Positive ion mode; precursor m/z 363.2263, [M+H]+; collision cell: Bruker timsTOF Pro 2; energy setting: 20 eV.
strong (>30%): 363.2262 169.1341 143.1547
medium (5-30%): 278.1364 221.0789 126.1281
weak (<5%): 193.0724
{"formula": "C16H26N8O2", "smiles": "C1CCCCN1CC(C)NC(=O)Nc1nnn(Cc2noc(C)n2)c1C"}
